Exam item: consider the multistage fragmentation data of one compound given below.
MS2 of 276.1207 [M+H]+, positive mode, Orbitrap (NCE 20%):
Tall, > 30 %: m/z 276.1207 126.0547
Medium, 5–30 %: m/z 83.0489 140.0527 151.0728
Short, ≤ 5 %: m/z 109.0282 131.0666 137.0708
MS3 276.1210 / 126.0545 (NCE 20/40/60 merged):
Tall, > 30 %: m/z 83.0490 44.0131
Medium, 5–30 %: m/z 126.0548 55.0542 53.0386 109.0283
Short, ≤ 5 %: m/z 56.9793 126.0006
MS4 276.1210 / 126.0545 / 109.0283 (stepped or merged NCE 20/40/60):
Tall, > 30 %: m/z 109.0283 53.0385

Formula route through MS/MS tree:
C13H17F3NO2+, minus C7H9F3 gives C6H8NO2+, minus H3N gives C6H5O2+
FORMULA: C13H16F3NO2
SMILES: Cc1cc(C(=O)NC2CCC(C(F)(F)F)CC2)co1
